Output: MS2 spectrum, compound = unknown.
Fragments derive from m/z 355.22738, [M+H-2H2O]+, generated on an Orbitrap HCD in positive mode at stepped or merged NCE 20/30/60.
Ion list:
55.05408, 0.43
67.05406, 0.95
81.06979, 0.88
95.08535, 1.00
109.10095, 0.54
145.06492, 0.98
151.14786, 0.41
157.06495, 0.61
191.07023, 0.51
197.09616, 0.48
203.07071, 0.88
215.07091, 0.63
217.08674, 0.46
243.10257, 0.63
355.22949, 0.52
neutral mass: 390.2406
fragments: 203.07071 C12H11O3+, 145.06492 C10H9O+, 95.08535 C7H11+, 81.06979 C6H9+, 67.05406 C5H7+
formula: C23H34O5
class: Benzene and substituted derivatives / Phenoxyacetic acid derivatives
groups: carboxylic acid, alcohol, benzene ring
name: Treprostinil
smiles: CCCCCC(O)CCC1C(O)CC2Cc3c(cccc3OCC(=O)O)CC21
